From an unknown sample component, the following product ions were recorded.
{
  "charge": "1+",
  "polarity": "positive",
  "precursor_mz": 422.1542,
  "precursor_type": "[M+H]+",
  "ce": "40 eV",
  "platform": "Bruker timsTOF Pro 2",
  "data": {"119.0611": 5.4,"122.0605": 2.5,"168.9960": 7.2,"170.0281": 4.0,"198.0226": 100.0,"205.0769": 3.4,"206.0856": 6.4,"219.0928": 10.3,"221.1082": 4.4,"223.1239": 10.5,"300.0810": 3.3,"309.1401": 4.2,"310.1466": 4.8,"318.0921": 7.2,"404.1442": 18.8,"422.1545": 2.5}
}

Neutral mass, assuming [M+H]+: 422.1542 - 1.0073 = 421.1469 Da.
Of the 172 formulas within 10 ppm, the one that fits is C23H23N3O3S (+2.2 ppm, RDBE 14).
Peak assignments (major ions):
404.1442 C23H22N3O2S+, loss of water (H2O)
309.1401 C22H17N2+, loss of CH7NO3S
223.1239 C15H15N2+, loss of C8H9NO3S
221.1082 C15H13N2+, loss of C8H11NO3S
219.0928 C15H11N2+, loss of C8H13NO3S
198.0226 C8H8NO3S+, loss of C15H16N2
170.0281 C7H8NO2S+, loss of C16H16N2O
168.9960 C7H5O3S+, loss of C16H19N3
119.0611 C7H7N2+, loss of C16H17NO3S
Substructures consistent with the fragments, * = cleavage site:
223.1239 *Nc1ccccc1N1CCc2ccccc2C1
221.1082 *Nc1ccccc1N1CCc2ccccc2C1
198.0226 *C(=O)c1cccc(S(=O)(=O)NC)c1
170.0281 *c1cccc(S(=O)(=O)NC)c1
Correct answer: CNS(=O)(=O)c1cccc(C(=O)Nc2ccccc2N2CCc3ccccc3C2)c1 with formula C23H23N3O3S
